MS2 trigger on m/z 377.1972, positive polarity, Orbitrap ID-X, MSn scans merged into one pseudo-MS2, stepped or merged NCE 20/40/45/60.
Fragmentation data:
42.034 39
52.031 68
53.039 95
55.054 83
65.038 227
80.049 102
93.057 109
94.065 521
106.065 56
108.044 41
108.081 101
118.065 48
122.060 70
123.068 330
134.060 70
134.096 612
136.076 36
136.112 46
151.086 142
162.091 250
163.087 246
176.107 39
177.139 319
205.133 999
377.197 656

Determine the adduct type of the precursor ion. [M+H]+
Give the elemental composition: C22H24N4O2
Which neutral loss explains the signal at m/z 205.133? C10H8N2O
Q: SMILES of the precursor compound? Cn1ccc(CN2CCC(n3nc(-c4ccccc4)ccc3=O)CC2)cc1=O
